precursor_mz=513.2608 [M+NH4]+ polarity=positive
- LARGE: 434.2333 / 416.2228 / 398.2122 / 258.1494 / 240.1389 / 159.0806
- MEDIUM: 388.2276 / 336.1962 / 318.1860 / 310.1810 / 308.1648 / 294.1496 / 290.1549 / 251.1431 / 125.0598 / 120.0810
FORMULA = C28H33NO7
PRECURSOR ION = C28H37N2O7+
RDBE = 13
CLASS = Alkaloids and derivatives / Cytochalasans
NP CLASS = Alkaloids; Pseudoalkaloids; Cytochalasan alkaloids
GROUPS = lactam; ketone; alcohol; benzene ring; epoxide
SMILES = CC1CC=CC2C3OC3(C)C(C)C3C(Cc4ccccc4)NC(=O)C23OC(=O)OC=CC(C)(O)C1=O
REPORTED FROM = Mariannaea elegans, Aspergillus flavipes, Aspergillus clavatus and others
INSTRUMENT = Orbitrap ID-X
COLLISION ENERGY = NCE 20%
